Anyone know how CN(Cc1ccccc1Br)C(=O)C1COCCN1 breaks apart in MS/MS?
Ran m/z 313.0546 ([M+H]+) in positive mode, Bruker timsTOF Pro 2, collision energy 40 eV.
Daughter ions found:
# Strong (> 30 %)
86.0606 [C4H8NO+] 168.9652 [C7H6Br+]
# Medium (5–30 %)
200.0074 [C8H11BrN+]
